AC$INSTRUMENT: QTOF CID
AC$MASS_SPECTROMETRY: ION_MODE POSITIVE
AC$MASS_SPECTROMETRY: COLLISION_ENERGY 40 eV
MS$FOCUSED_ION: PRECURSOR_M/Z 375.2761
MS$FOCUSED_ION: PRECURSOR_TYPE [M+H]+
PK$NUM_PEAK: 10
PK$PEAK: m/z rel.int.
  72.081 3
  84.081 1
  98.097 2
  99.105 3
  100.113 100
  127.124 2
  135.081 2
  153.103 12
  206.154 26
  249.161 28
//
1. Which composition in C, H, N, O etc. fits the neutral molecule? C21H34N4O2
2. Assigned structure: CCN(CC)CCOc1ccccc1CNC(=O)N1CCN2CCC1CC2
